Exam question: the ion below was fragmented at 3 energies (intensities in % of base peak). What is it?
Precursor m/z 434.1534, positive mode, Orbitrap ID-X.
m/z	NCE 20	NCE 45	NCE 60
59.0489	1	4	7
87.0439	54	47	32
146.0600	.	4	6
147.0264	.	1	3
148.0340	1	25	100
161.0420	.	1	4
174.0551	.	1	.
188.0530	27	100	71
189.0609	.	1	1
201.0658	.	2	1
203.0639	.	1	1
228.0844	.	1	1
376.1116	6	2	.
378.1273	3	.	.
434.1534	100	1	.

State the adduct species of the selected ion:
[M+H]+
MS2 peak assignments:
188.0530 C11H10NS+, 87.0439 C4H7O2+
Determine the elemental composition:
C24H23N3O3S
Inferred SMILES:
Cc1ccc(-c2csc(Cn3nc(CC4OCCCO4)c4ccccc4c3=O)n2)cc1
Any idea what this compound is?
PHT-7.3
